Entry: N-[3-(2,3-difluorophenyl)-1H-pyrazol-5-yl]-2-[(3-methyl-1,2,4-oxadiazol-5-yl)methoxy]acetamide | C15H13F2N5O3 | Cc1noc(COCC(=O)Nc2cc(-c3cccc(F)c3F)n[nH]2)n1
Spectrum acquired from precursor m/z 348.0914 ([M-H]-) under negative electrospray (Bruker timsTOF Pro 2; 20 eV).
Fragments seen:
236.064 ... 1.00 (C11H8F2N3O-); 194.054 ... 0.83 (C9H6F2N3-); 348.091 ... 0.63 (C15H12F2N5O3-); 250.043 ... 0.35 (C11H6F2N3O2-); 252.058 ... 0.19; 206.052 ... 0.05 (C10H6F2N3-); 220.032 ... 0.04; 234.048 ... 0.04 (C11H6F2N3O-); 97.040 ... 0.04 (C4H5N2O-)
